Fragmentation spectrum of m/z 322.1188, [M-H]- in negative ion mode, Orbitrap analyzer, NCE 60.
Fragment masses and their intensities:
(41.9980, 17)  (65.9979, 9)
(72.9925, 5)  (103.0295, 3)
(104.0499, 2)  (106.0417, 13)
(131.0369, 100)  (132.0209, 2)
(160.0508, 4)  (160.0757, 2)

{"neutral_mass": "323.1270", "precursor_ion": "C18H16N3O3-", "fragments": "160.0508 C8H6N3O-; 131.0369 C8H5NO-; 65.9979 C3NO-; 41.9980 CNO-", "formula": "C18H17N3O3", "name": "2-(4-ETHOXYPHENYL)-N-[3-(PYRIDIN-3-YL)-1,2-OXAZOL-5-YL]ACETAMIDE", "smiles": "c1cc(CC(=O)Nc2cc(-c3cccnc3)no2)ccc1OCC"}
